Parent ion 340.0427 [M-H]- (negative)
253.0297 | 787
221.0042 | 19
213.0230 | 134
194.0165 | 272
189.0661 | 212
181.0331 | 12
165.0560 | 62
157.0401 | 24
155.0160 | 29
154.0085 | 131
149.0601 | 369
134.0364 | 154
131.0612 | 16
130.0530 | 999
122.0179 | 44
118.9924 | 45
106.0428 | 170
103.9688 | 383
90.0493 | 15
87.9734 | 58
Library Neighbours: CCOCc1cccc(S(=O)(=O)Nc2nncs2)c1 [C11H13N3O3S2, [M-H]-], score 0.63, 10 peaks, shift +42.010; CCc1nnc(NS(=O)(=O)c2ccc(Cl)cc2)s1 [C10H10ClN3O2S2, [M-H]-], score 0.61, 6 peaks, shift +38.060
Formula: C13H15N3O4S2
Smiles: c1cc(S(=O)(=O)Nc2nnc(CC)s2)cc(C(=O)OC)c1C
Name: methyl 5-[(5-ethyl-1,3,4-thiadiazol-2-yl)sulfamoyl]-2-methylbenzoate
Instrument: Bruker timsTOF Pro 2
Collision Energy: 60 eV
Ccs: 179.4
